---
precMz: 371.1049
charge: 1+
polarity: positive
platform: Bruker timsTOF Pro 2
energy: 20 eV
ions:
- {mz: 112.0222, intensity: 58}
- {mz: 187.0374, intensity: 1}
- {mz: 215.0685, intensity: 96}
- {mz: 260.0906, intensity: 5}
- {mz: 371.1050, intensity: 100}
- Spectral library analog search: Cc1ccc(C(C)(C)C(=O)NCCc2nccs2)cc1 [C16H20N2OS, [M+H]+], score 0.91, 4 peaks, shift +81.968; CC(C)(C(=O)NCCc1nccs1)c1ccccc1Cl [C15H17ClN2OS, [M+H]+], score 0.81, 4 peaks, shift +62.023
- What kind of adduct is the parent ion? [M+H]+
- What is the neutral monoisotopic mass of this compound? 370.0963
- Formulas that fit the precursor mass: C17H20FO6P (-1.4 ppm), C18H20ClFO5 (-1.9 ppm), C17H17F3N2O2S (+3.6 ppm), C16H19FN2O5S (-6.1 ppm), C17H15ClN6O2 (+8.4 ppm); 143 CHNOPSFCl formulas within 10 ppm
- Which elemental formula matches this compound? C17H17F3N2O2S
- Fragment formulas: 215.0685 C11H10F3O+
- Output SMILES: CC(NC(=O)C1(c2cccc(OC(F)(F)F)c2)CCC1)c1nccs1
